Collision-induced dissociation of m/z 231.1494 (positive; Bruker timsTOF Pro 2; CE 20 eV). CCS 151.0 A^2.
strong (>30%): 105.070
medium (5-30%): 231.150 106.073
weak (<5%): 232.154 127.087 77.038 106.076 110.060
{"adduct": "[M+H-NH3]+", "neutral_mass": "247.1685", "candidate_formulas": "C14H21N3O (+0.9 ppm), C11H22FN3O2 (-3.8 ppm), C12H26NO2P (-5.8 ppm), C13H26ClNO (-6.6 ppm), C7H18FN9 (+7.1 ppm)", "formula": "C14H21N3O", "fragments": "105.070 C8H9+", "groups": "secondary amine, urea, benzene ring, piperidine", "smiles": "Cc1ccccc1CNC1CCN(C(N)=O)CC1"}
